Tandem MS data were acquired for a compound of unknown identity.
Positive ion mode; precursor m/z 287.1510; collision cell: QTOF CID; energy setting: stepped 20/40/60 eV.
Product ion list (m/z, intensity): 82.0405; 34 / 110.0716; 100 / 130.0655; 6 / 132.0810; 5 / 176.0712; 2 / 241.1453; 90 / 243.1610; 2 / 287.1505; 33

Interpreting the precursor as [M+H]+ gives M = 287.1510 - 1.0073, i.e. 286.1437 Da.
At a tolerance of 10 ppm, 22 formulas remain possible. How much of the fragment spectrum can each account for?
C12H19FN4O3 -1.4 ppm, 58%
C15H18N4O2 +2.6 ppm, 100%
C10H19ClN8 +5.6 ppm, 58%
C8H15FN10O +8.0 ppm, 61%
Alternative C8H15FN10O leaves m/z 241.1453 unexplained; C15H18N4O2 annotates it as C14H17N4+.
Final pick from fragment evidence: C15H18N4O2, at +2.6 ppm, RDBE 9.
Working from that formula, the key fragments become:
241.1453 C14H17N4+, loss of formic acid (or H2O + CO) (CH2O2)
132.0810 C9H10N+, loss of C6H9N3O2
130.0655 C9H8N+, loss of C6H11N3O2
110.0716 C5H8N3+, loss of C10H11NO2
82.0405 C3H4N3+, loss of C12H15NO2
Cleavage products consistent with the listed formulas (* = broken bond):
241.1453 *C1c2ccccc2CCN1Cc1cn(CC)nn1
132.0810 *C1c2ccccc2CCN1*
130.0655 *C1c2ccccc2CCN1*
110.0716 *Cc1cn(CC)nn1
With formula C15H18N4O2, the structure that explains the spectrum is CCn1cc(CN2CCc3ccccc3C2C(=O)O)nn1.
